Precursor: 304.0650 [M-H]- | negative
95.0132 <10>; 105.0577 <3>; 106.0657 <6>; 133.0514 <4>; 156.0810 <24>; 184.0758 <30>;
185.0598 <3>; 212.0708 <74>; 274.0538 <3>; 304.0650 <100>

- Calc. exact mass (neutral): 305.0722
- Identify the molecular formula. C15H15NO4S
- Structure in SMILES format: Cc1cccc(NS(=O)(=O)c2ccc3c(c2)OCCO3)c1
- MS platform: Orbitrap ID-X
- Collision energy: stepped or merged NCE 20/45/60
